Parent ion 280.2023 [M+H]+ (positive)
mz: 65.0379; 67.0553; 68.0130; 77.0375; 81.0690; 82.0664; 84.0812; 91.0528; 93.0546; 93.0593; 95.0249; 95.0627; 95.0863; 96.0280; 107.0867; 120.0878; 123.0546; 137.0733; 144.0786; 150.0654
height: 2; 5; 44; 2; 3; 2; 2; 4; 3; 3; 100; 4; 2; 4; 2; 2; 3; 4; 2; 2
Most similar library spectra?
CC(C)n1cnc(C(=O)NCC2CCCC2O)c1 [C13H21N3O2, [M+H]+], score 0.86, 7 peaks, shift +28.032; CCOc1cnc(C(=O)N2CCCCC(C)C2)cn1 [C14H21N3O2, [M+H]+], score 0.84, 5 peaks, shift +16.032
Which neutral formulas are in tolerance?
C8H25N9S (-1.2 ppm), C15H25N3O2 (+1.2 ppm), C8H22FN9O (+6.8 ppm), C13H24F3N3 (+10.0 ppm); 8 CHNOPSFCl formulas within 10 ppm
Assigned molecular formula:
C15H25N3O2
Give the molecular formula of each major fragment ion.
137.0733 C7H9N2O+, 95.0627 C5H7N2+, 95.0249 C4H3N2O+, 81.0690 C6H9+, 68.0130 C3H2NO+, 67.0553 C5H7+
SMILES:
CCCn1cc(C(=O)NCC2(O)CCCC2(C)C)cn1
MS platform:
Bruker timsTOF Pro 2
Energy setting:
60 eV
CCS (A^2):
178.9
